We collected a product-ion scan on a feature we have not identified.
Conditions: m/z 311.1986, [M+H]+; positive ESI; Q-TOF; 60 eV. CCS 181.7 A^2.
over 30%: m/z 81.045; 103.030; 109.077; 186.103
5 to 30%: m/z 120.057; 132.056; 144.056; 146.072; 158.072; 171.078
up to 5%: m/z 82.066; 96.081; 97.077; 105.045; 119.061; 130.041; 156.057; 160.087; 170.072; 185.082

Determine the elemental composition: C17H22N6
Write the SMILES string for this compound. CCn1ccnc1CN1CCN(c2ccc(C#N)cn2)CC1C
